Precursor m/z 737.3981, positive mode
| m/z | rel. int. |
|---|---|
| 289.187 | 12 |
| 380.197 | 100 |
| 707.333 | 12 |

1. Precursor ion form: [2M+Na]+
2. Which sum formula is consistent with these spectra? C20H27N3O3
3. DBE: 9
4. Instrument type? Bruker timsTOF Pro 2
5. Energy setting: 60 eV
6. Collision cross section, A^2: 278.6
